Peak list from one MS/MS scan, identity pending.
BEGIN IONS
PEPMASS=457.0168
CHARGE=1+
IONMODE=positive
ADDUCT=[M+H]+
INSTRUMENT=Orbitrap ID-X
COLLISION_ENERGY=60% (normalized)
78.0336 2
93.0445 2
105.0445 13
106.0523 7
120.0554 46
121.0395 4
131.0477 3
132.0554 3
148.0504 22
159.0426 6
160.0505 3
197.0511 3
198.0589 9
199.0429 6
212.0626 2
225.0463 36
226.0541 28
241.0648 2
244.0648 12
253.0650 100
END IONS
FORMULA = C16H14FIN4O3
SMILES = O=C(NOCCO)c1ccc2cncn2c1Nc1ccc(I)cc1F
